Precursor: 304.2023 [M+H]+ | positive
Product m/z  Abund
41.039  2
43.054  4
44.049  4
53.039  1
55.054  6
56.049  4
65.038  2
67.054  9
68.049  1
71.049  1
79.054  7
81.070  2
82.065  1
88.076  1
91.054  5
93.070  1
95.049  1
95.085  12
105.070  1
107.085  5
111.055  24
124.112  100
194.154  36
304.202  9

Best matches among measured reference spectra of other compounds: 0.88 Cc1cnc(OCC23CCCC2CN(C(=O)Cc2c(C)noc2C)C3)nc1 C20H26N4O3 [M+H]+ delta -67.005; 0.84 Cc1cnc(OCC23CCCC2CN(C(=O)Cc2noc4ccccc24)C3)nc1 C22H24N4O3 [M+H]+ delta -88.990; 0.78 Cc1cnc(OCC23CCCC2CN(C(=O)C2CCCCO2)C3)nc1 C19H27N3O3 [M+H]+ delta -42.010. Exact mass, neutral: 303.1947. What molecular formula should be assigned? C17H25N3O2. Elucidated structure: C(C)(C)C(=O)N1CC2CCCC2(COc2ncc(C)cn2)C1. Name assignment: 1-(3a-{[(5-methylpyrimidin-2-yl)oxy]methyl}-octahydrocyclopenta[c]pyrrol-2-yl)-2-methylpropan-1-one. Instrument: Orbitrap ID-X, MSn scans merged into one pseudo-MS2. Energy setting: stepped or merged NCE 20/30/40/60.
